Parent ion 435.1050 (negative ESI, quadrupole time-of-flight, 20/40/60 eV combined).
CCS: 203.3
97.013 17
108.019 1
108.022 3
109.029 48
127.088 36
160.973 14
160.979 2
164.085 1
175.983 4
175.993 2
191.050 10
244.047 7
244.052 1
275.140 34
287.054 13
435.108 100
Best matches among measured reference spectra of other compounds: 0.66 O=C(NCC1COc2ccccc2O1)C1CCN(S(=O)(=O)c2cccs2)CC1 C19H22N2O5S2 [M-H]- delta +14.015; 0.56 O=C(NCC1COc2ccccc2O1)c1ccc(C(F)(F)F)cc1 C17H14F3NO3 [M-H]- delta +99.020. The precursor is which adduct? [M-H]-. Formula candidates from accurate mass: C20H24N2O5S2 (-0.9 ppm), C17H25ClF4O4S (+5.6 ppm), C24H20O8 (-8.1 ppm); 280 CHNOPSFCl formulas within 10 ppm. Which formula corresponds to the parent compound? C20H24N2O5S2. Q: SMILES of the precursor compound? Cc1ccc(S(=O)(=O)N2CCCC(C(=O)NCC3COc4ccccc4O3)C2)s1.
